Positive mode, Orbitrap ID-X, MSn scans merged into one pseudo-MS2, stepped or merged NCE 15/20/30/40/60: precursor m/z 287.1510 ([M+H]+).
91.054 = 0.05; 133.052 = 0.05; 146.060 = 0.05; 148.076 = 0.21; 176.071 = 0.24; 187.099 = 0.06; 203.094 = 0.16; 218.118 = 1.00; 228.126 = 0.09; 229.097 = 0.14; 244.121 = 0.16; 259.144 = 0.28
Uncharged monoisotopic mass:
286.1430
Composition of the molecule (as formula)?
C15H18N4O2
List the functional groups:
amide, methoxy, benzene ring
Canonical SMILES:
COc1ccc2c(c1)CCCCN2C(=O)c1cn(C)nn1
Give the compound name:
7-methoxy-1-(1-methyl-1H-1,2,3-triazole-4-carbonyl)-2,3,4,5-tetrahydro-1H-1-benzazepine
